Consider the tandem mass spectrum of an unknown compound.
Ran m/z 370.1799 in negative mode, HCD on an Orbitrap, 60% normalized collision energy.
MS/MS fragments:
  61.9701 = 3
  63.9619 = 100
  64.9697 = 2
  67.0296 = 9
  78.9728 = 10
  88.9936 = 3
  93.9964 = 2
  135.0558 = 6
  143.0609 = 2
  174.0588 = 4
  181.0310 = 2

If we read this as [M-H]-, the neutral should be 370.1799 + 1.0073 = 371.1872 Da.
For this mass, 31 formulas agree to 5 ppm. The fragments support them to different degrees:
C12H30ClN7O2S +0.4 ppm, 94%
C11H30N7O3PS +0.9 ppm, 94%
C17H29N3O4S -1.9 ppm, 100%
C10H26FN9O3S +2.3 ppm, 94%
C10H29N9O2S2 -3.7 ppm, 93%
C17H29N3O4S is favoured by the fragmentation data (-1.9 ppm; RDBE 5).
Annotated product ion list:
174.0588 C7H12NO2S-, loss of C10H16N2O2
135.0558 C7H7N2O-, loss of C10H21NO3S
78.9728 HNO2S-, loss of C17H27N2O2
67.0296 C3H3N2-, loss of C14H25NO4S
63.9619 O2S-, loss of C17H28N3O2
The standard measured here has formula C17H29N3O4S and structure COC1(CS(=O)(=O)NC2CC(Cn3cccn3)CC2O)CCCCC1.
